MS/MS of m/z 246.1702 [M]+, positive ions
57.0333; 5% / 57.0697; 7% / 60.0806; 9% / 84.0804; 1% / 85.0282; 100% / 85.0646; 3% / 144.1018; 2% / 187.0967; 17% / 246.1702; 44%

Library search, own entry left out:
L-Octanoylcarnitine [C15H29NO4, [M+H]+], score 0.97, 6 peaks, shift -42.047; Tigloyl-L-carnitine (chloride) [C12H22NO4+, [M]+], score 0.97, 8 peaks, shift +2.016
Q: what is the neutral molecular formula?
C12H24NO4+
MS2 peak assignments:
187.0967 C9H15O4+; 85.0282 C4H5O2+; 60.0806 C3H10N+; 57.0697 C4H9+; 57.0333 C3H5O+
Suggested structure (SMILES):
CC(C)CC(=O)OC(CC(=O)O)C[N+](C)(C)C
Title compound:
isovaleryl-l-carnitine
Which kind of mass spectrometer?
Orbitrap ID-X
Which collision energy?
merged NCE 20/30/60
